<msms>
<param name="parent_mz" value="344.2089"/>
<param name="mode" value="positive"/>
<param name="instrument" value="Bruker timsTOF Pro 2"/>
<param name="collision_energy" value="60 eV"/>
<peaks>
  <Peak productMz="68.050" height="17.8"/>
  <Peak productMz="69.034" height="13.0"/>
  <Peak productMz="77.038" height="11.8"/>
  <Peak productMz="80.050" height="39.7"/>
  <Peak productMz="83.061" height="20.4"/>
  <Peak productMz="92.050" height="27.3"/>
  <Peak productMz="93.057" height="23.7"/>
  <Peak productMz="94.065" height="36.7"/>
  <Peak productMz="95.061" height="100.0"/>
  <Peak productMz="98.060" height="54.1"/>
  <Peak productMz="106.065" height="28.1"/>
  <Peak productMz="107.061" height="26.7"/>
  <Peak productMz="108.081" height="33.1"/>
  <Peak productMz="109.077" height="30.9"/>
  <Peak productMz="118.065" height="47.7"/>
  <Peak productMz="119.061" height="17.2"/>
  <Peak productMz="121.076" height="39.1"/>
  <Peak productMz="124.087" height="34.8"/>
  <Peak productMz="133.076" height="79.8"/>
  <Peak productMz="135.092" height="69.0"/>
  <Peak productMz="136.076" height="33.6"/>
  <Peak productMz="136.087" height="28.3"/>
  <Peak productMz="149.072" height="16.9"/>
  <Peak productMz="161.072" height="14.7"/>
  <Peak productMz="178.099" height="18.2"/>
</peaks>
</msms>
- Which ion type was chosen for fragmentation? [M+H]+
- What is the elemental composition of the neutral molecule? C18H25N5O2
- Structural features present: amide; pyrrolidine; pyrazole
- Record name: (3R,4S)-N-methyl-4-(1-methyl-1H-pyrazol-4-yl)-1-[4-(1H-pyrrol-1-yl)butanoyl]pyrrolidine-3-carboxamide
- SMILES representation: CNC(=O)C1CN(C(=O)CCCn2cccc2)CC1c1cnn(C)c1
